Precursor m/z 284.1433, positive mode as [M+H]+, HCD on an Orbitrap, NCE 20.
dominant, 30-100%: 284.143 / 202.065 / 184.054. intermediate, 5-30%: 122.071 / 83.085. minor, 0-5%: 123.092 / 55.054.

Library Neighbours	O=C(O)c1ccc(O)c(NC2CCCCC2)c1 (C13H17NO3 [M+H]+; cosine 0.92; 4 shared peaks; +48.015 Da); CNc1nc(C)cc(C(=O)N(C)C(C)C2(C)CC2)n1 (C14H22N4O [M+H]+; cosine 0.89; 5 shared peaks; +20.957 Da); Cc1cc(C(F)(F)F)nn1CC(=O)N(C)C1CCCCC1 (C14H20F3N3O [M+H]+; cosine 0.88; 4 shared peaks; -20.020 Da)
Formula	C13H21N3O2S
Fragments	202.065 C7H12N3O2S+; 184.054 C7H10N3OS+; 122.071 C6H8N3+
Smiles	O=S(=O)(CCn1cc(C2CC2)nn1)C1CCCCC1
